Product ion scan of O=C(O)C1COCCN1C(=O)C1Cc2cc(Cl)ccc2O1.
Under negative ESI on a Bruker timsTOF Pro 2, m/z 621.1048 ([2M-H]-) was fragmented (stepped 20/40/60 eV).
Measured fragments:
86.0606, 0.14
178.9897, 0.18
197.0011, 0.52
266.0592, 0.42
310.0480, 1.00
CCS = 234.9
